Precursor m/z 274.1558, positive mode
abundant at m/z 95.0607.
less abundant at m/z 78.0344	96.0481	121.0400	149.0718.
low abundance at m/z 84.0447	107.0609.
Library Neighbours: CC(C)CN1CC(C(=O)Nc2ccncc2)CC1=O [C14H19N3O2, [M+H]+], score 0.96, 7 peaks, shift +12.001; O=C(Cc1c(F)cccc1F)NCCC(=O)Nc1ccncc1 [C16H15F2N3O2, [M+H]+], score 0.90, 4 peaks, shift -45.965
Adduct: [M+H]+
Neutral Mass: 273.1477
Formula: C15H19N3O2
Smiles: C1CCC(N2CC(C(=O)Nc3ccncc3)CC2=O)C1
Instrument: Bruker timsTOF Pro 2
Collision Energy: 60 eV
Ccs: 170.8
